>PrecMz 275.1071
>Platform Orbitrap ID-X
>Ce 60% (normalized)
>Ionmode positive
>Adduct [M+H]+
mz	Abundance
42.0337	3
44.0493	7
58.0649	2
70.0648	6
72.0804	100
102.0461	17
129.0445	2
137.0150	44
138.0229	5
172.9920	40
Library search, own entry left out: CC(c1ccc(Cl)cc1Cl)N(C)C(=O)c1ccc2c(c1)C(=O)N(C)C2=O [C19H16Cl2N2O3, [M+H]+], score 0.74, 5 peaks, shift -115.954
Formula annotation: C13H20Cl2N2
Which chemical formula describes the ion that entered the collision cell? C13H21Cl2N2+
What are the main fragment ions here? 172.9920 C8H7Cl2+; 137.0150 C8H6Cl+; 72.0804 C4H10N+
What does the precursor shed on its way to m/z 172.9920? C5H14N2
Identify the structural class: Benzene and substituted derivatives / Phenethylamines
Compound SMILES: CN(C)CCN(C)CCc1ccc(Cl)c(Cl)c1
